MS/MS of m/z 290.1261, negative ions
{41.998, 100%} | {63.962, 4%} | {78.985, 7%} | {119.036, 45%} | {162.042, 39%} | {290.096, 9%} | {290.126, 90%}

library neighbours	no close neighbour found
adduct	[M-H]-
candidate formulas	C13H17N5O3 (+0.8 ppm), C11H19F2N5S (+1.6 ppm), C10H21ClF3N3O (+2.9 ppm), C10H18FN5O4 (-3.1 ppm), C8H18ClN9O (+3.8 ppm); 9 CHNOPSFCl formulas within 5 ppm
formula	C13H17N5O3
fragments	162.042 C6H4N5O-, 119.036 C5H3N4-, 41.998 CNO-
smiles	c1ccn2nc(C(=O)NCC(CC)(CC)C(=O)O)nc2n1
instrument	Orbitrap ID-X
collision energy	merged NCE 20/30/60
